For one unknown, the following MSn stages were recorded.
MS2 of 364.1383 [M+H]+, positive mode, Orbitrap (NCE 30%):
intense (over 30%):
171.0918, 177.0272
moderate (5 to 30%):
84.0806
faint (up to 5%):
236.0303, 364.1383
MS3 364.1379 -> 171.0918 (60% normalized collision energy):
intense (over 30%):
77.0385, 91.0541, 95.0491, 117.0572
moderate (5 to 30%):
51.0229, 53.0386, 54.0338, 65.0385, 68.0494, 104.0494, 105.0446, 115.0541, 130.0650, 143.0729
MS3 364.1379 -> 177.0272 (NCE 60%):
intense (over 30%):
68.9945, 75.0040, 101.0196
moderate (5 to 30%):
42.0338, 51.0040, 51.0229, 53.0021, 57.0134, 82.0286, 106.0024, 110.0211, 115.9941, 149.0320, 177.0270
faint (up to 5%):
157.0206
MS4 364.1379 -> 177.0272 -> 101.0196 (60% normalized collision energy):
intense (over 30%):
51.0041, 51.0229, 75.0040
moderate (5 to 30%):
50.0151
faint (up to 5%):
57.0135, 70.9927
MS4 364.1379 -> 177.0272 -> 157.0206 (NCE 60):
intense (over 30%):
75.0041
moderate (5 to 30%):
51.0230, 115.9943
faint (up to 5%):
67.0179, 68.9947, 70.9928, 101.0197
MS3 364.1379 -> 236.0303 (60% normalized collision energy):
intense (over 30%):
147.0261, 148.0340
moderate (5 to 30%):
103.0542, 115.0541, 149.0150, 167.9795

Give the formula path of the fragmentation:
C17H17F3N5O+ -(C6H6F3N3O)-> C11H11N2+
C17H17F3N5O+ -(C11H13N3)-> C6H4F3N2O+ -(FH)-> C6H3F2N2O+
Formula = C17H16F3N5O
Smiles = Cn1cc(C(=O)NCCc2ccn(-c3ccccc3)n2)c(C(F)(F)F)n1
